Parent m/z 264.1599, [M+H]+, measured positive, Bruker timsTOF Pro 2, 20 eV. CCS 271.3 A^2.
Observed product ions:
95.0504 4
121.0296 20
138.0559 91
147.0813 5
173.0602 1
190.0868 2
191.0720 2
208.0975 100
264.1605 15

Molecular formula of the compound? C15H21NO3. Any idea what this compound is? 4-[3-(tert-butoxy)cyclobutoxy]benzamide. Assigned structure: CC(C)(C)OC1CC(Oc2ccc(C(N)=O)cc2)C1.
